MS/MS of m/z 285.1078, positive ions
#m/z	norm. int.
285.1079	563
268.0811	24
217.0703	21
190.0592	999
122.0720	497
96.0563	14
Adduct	[M+H]+
Formula	C11H11F3N6
Fragments	190.0592 C7H7F3N3+, 122.0720 C6H8N3+
Smiles	FC(F)(F)c1ccnc(NCCNc2cnccn2)n1
Instrument	Bruker timsTOF Pro 2
Collision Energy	20 eV
Ccs	154.8
